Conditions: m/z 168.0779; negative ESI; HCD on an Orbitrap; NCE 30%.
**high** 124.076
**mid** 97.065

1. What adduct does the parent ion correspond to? [M-H]-
2. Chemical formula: C7H11N3O2
